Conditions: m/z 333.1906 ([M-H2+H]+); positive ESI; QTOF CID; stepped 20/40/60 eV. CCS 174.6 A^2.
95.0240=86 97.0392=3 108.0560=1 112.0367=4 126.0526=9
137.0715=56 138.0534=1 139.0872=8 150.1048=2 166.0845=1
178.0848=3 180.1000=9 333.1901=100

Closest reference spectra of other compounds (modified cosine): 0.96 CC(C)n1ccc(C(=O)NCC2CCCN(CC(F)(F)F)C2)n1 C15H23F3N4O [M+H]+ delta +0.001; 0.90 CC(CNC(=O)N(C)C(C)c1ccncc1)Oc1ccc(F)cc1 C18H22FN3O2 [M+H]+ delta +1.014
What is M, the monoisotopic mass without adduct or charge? 334.2005
Q: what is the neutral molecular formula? C17H26N4O3
Main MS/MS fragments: 139.0872 C7H11N2O+; 137.0715 C7H9N2O+; 95.0240 C4H3N2O+
How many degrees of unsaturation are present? 7
Substructures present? amide; piperidine
Compound: N-[1-(4-methyl-3-oxo-3,4-dihydropyrazin-2-yl)piperidin-3-yl]-2-(oxan-2-yl)acetamide
Resolved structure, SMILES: Cn1ccnc(N2CCCC(NC(=O)CC3CCCCO3)C2)c1=O
